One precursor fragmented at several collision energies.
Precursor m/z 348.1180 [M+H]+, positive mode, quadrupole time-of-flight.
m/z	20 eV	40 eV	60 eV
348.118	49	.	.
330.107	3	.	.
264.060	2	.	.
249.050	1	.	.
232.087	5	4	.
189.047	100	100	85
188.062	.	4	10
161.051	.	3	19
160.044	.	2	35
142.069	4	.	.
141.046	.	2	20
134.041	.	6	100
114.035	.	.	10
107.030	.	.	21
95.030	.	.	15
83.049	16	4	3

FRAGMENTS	189.047 C10H6FN2O+; 161.051 C9H6FN2+; 160.044 C6H10NO2S+; 95.030 C6H4F+; 83.049 C5H7O+
FORMULA	C17H18FN3O2S
SMILES	O=C(c1ccn(-c2ccc(F)cc2)n1)N1CCSC2COCCC21
